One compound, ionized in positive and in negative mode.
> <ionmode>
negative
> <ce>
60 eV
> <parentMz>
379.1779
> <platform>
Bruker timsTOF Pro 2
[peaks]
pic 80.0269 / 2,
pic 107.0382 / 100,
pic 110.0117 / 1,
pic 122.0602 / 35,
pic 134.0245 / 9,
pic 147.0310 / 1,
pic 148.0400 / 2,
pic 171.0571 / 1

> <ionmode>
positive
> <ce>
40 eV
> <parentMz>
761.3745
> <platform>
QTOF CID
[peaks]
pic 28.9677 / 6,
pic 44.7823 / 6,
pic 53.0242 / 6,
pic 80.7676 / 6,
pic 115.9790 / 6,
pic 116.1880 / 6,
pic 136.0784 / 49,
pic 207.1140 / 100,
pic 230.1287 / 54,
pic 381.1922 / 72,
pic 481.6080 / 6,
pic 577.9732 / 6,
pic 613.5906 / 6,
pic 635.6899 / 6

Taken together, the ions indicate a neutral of 380.1852 from 379.1779 as [M-H]-; 380.1836 from 761.3745 as [2M+H]+.
Formula: C21H24N4O3
Fragments: from the [M-H]- precursor, 134.0245 C7H4NO2-; 122.0602 C7H8NO-
Name: 2-({[3-(4-ethylphenyl)-1,2,4-oxadiazol-5-yl]methyl}(methyl)amino)-N-(3-methoxyphenyl)acetamide
Smiles: CCc1ccc(-c2noc(CN(C)CC(=O)Nc3cccc(OC)c3)n2)cc1
